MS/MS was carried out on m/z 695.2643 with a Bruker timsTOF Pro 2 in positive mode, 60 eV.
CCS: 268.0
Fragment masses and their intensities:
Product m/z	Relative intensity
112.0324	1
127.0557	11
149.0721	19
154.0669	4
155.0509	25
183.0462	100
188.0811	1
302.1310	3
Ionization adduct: [2M+H]+
Empirical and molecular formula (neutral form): C17H18FN3O4
Fragment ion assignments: 127.0557 C7H8FO+
Total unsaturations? 10
Structural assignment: COc1ccc(C(NC(=O)c2n[nH]c3c2CCCC3)C(=O)O)cc1F
